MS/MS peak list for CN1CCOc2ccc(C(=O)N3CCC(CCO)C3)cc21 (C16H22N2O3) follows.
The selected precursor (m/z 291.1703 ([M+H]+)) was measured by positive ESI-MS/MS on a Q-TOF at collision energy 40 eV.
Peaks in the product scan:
strong (>30%): 81.070 [C6H9+] 148.076 [C9H10NO+] 176.071 [C10H10NO2+]
medium (5-30%): 79.054 [C6H7+] 96.081 [C6H10N+] 99.081 [C6H11O+] 120.044 [C7H6NO+] 133.052 [C8H7NO+]
